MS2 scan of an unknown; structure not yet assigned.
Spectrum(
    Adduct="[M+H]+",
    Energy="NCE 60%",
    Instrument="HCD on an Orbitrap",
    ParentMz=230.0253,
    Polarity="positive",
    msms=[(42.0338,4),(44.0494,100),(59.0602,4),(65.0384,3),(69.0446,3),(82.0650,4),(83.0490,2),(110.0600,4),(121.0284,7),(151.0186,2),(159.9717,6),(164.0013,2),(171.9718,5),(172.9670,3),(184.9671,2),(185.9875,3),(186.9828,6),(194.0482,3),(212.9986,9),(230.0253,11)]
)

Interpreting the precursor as [M+H]+ gives M = 230.0253 - 1.0073, i.e. 229.0180 Da.
5 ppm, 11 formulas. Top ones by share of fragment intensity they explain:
C5H10ClFN3O2P -1.3 ppm, 75%
C6H12ClNO4S +2.0 ppm, 78%
C5H12NO5PS +2.8 ppm, 78%
C9H9Cl2N3 +2.9 ppm, 92%
The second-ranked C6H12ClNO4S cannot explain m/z 159.9717, whereas C9H9Cl2N3 assigns it as C6H4Cl2N+.
Chosen: C9H9Cl2N3. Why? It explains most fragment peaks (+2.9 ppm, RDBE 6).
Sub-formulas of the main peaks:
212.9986 C9H7Cl2N2+, loss of ammonia (H3N)
186.9828 C7H5Cl2N2+, loss of C2H5N
171.9718 C7H4Cl2N+, loss of C2H6N2
159.9717 C6H4Cl2N+, loss of C3H6N2
44.0494 C2H6N+, loss of C7H4Cl2N2
Observed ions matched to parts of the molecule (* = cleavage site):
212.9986 *CCN=C(*)Nc1c(Cl)cccc1Cl
186.9828 *N=C(*)Nc1c(Cl)cccc1Cl
159.9717 *Nc1c(Cl)cccc1Cl
Name: clonidine; Formula: C9H9Cl2N3; SMILES: C1(Nc2c(Cl)cccc2Cl)=NCCN1
Class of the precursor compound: Halobenzenes
